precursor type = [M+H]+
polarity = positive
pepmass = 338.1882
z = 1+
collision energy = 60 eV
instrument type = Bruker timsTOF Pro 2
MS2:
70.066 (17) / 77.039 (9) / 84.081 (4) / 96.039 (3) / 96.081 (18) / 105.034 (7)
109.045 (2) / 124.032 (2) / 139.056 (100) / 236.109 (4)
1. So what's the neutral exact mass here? 337.1802
2. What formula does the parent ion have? C17H25FN3O3+
3. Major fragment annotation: 236.109 C13H15FNO2+; 139.056 C8H8FO+; 96.081 C6H10N+; 84.081 C5H10N+; 77.039 C6H5+; 70.066 C4H8N+
4. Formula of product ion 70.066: C4H8N+
5. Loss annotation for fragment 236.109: C4H10N2O
6. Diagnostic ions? 109.045 = fluorobenzyl; 84.081 = tetrahydropyridinium (piperidine type); 77.039 = phenyl
7. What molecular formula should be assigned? C17H24FN3O3
8. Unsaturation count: 7
9. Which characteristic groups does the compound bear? amide; methoxy; tertiary amine; benzene ring; piperidine; aryl fluoride
10. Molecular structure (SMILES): C1CN(CC(=O)NC)CCC1NC(=O)Cc1ccc(OC)c(F)c1
